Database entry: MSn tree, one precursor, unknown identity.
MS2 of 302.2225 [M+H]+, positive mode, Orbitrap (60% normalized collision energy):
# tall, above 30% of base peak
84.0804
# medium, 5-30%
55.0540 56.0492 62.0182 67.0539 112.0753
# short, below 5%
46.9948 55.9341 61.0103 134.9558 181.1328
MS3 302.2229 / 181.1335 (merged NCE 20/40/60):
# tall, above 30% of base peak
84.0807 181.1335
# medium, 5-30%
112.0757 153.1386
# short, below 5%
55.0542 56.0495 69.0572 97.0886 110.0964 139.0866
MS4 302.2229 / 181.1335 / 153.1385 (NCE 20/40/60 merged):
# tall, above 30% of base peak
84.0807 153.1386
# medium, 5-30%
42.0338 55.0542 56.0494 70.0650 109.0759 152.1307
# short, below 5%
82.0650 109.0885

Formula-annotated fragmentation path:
C18H28N3O+, minus C8H11N gives C10H17N2O+, minus CO gives C9H17N2+
{"formula": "C18H27N3O", "smiles": "C1(N2CCCC2)CCCN(C(=O)Nc2cc(C)ccc2C)C1"}
